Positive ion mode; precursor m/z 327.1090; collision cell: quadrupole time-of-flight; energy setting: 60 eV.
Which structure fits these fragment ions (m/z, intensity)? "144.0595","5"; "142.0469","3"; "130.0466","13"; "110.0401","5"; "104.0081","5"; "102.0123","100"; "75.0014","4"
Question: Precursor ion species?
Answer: [M+H]+
Question: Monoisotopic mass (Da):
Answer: 326.1013
Question: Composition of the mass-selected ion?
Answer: C14H17F2N4OS+
Question: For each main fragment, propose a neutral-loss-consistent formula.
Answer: 144.0595 C5H10N3S+; 130.0466 C6H6F2N+; 102.0123 C2H4N3S+
Question: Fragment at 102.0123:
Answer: C2H4N3S+
Question: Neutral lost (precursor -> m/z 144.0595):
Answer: C9H7F2NO
Question: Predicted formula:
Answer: C14H16F2N4OS
Question: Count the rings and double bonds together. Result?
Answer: 8
Question: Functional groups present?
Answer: amide; thioether; benzene ring; aryl fluoride
Question: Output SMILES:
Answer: CC(C)n1cnnc1SCCC(=O)Nc1cc(F)cc(F)c1
